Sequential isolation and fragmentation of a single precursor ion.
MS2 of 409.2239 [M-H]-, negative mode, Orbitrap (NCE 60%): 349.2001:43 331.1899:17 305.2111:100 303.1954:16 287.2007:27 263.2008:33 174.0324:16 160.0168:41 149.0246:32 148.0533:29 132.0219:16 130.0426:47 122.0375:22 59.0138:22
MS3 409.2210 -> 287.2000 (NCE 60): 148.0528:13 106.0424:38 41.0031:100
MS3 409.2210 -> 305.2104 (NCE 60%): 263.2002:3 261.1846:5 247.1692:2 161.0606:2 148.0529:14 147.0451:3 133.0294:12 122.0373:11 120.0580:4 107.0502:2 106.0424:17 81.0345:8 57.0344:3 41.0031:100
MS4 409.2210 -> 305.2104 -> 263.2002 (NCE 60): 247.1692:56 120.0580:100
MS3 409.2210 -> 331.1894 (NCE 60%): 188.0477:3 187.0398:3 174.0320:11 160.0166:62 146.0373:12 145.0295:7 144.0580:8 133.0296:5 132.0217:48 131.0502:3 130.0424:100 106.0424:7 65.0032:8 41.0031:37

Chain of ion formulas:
C22H33O7- -(C3H6O5)-> C19H27O2-
C22H33O7- -(C3H4O4)-> C19H29O3- -(C2H2O)-> C17H27O2-
C22H33O7- -(C2H6O3)-> C20H27O4-
What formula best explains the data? C22H34O7. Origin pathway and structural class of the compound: Shikimates and Phenylpropanoids; Phenolic acids (C6-C1); Simple phenolic acids. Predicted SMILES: CC(=O)OC(CCCCCCCCCC(C)O)Cc1cc(O)cc(O)c1C(=O)O. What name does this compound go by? 2-[(2R,12S)-2-acetyloxy-12-hydroxytridecyl]-4,6-dihydroxybenzoic acid. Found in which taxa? Ononis viscosa.
